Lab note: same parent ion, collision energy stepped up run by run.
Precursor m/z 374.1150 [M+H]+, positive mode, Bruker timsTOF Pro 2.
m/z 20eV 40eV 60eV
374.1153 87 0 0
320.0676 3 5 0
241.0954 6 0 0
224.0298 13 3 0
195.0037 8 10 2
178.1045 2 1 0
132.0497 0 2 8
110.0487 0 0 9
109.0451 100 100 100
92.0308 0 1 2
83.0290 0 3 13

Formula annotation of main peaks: 224.0298 C6H8F2N3O2S+; 195.0037 C5H5F2N2O2S+; 109.0451 C7H6F+
Determine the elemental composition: C16H18F3N3O2S
Annotation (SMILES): O=S(=O)(c1cnn(CC(F)F)c1)N(Cc1ccc(F)cc1)CC1CC1
Name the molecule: N-(cyclopropylmethyl)-1-(2,2-difluoroethyl)-N-[(4-fluorophenyl)methyl]-1H-pyrazole-4-sulfonamide
